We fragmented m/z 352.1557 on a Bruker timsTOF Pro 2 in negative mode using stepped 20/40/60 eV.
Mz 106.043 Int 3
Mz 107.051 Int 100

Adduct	[M-H]-
Neutral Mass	353.1627
Formula	C21H23NO4
Fragments	107.051 C7H7O-
Smiles	C1CC(C(=O)O)(c2ccccc2)CCN1C(=O)COc1ccc(C)cc1
